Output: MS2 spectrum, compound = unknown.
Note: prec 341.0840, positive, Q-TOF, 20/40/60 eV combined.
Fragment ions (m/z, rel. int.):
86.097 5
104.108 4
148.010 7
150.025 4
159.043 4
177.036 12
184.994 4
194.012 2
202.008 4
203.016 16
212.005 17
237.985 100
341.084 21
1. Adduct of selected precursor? [M+H]+
2. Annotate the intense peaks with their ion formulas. 237.985 C9H5ClN3OS+, 212.005 C8H7ClN3S+, 202.008 C9H4N3OS+, 104.108 C5H14NO+, 86.097 C5H12N+
3. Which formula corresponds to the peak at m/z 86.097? C5H12N+
4. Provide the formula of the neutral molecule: C14H17ClN4O2S
5. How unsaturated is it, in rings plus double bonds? 8
6. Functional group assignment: alcohol, urea, thiophene, pyrimidine, aryl chloride
7. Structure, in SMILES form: CC(NC(=O)Nc1cnc(-c2ccc(Cl)s2)nc1)C(C)(C)O
